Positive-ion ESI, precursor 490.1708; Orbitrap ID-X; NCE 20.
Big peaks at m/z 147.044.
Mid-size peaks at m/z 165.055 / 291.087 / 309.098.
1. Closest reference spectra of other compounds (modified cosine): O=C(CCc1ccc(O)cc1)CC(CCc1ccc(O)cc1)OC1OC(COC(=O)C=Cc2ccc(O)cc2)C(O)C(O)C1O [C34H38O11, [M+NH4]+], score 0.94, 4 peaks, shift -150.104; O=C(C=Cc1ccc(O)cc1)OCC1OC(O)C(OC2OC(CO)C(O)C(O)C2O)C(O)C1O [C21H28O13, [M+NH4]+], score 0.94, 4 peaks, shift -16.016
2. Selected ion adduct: [M+NH4]+
3. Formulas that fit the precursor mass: C24H24O10 (+0.1 ppm), C18H31ClFN2O5PS (+1.2 ppm), C11H27Cl2FN8O7 (+1.3 ppm), C22H24ClF3N2O4 (-1.5 ppm), C27H22FN2O3P (+3.7 ppm); 191 CHNOPSFCl formulas within 5 ppm
4. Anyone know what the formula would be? C24H24O10
5. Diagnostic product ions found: 147.044 = coumaroyl acylium
6. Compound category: Lipids and lipid-like molecules > Fatty Acyls > Fatty acyl glycosides
7. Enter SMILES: O=C(C=Cc1ccc(O)cc1)OCC1OC(OC(=Cc2ccccc2)C(=O)O)C(O)C(O)C1O
